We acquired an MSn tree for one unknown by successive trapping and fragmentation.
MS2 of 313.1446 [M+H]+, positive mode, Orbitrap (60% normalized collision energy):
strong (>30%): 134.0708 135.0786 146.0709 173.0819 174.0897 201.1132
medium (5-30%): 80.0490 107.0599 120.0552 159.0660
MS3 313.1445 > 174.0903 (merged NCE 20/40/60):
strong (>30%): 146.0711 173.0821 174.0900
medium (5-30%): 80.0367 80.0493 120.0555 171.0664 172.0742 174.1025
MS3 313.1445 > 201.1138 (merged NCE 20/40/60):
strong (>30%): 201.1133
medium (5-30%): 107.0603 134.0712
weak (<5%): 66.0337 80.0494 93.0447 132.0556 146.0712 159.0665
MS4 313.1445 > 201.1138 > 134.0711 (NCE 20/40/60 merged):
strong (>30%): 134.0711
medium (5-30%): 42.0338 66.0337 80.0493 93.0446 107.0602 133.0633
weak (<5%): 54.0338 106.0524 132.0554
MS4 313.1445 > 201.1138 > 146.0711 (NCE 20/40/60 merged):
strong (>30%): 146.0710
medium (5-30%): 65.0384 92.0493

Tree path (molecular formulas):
C17H18FN4O+ -(C6H5FO)-> C11H13N4+ -(C3H5N)-> C8H8N3+
FORMULA: C17H17FN4O
SMILES: Fc1ccc(OCCNc2nccn3nc(C4CC4)cc23)cc1
